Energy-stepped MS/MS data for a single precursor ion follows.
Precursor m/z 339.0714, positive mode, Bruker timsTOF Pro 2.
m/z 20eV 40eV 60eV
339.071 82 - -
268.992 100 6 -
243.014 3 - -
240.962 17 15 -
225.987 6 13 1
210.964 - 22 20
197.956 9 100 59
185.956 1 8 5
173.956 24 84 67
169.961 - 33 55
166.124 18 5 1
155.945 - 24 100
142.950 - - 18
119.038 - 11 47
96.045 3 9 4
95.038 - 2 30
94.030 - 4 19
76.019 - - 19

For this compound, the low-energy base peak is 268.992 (C10H10BrN2O2+) and the high-energy base peak is 155.945 (C5H3BrN+).
{"adduct": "[M+H]+", "fragments": "268.992 C10H10BrN2O2+; 240.962 C8H6BrN2O2+; 225.987 C9H9BrNO+; 210.964 C8H6BrNO+; 197.956 C7H5BrNO+; 173.956 C5H5BrNO+; 169.961 C6H5BrN+; 166.124 C10H16NO+", "formula": "C15H19BrN2O2", "smiles": "C(C)(C(=O)N1CCC(Oc2cncc(Br)c2)C1)C1CC1", "name": "1-{3-[(5-bromopyridin-3-yl)oxy]pyrrolidin-1-yl}-2-cyclopropylpropan-1-one"}
